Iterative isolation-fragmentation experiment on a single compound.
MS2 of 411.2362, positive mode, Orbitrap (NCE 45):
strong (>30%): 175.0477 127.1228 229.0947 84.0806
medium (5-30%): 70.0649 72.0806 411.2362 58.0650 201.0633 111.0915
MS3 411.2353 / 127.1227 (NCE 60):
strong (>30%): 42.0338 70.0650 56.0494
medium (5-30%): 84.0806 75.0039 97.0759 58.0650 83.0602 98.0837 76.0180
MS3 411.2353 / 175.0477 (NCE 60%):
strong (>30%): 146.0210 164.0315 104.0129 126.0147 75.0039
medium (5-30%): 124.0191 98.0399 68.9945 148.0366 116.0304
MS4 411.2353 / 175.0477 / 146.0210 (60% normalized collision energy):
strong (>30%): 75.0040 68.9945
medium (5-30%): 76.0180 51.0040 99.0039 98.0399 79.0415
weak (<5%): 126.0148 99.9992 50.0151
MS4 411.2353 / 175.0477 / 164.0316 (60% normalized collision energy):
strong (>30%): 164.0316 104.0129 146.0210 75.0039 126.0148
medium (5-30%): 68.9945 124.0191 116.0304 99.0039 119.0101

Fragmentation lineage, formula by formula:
C21H30F3N4O+, minus C14H15F3N2O gives C7H15N2+
C21H30F3N4O+, minus C14H24N2O gives C7H6F3N2+, minus CH3N gives C6H3F3N+
{"adduct": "[M+H]+", "formula": "C21H29F3N4O", "smiles": "CCN1CCN(CC#CCOC2CCN(c3cc(C(F)(F)F)ccn3)CC2)CC1"}
